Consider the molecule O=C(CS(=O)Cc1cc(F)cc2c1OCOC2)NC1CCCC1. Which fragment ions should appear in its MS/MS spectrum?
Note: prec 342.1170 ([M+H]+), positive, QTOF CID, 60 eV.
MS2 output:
109.0456,100
83.0295,26
137.0404,25
89.0386,3
CCS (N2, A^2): 170.9
